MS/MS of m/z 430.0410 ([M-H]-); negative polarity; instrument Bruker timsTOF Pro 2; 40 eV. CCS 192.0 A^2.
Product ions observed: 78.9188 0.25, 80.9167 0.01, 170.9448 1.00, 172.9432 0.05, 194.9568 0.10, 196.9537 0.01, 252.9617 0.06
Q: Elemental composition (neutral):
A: C19H18BrN3O4
Q: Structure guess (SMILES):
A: CC(C)Oc1ccc(-c2nonc2NC(=O)COc2ccc(Br)cc2)cc1
